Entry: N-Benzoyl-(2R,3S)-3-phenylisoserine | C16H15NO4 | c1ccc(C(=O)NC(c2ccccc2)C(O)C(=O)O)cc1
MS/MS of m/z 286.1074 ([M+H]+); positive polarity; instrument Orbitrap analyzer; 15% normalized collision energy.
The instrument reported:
286.1086   64
240.1026   81
136.0756   54
122.0600   999
119.0490   33
118.0650   31
105.0333   922
91.0541   136
